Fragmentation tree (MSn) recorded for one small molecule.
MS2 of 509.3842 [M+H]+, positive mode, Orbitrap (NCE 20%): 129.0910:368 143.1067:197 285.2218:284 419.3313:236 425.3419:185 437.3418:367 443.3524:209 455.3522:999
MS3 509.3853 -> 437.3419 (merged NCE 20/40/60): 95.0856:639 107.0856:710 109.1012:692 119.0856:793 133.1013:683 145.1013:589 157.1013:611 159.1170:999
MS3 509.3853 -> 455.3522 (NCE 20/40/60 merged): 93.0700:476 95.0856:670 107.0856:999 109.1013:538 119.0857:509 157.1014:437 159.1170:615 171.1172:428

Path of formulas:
C30H53O6+ -(H8O4)-> C30H45O2+
C30H53O6+ -(H6O3)-> C30H47O3+
1. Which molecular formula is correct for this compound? C30H52O6
2. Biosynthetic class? Terpenoids; Triterpenoids
3. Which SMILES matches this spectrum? CC(C)(O)C(O)CCC(CO)C1CCC2(C)C3=C(CC(O)C12C)C1(C)CC(O)C(O)C(C)(C)C1CC3
4. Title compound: Fasciculol C
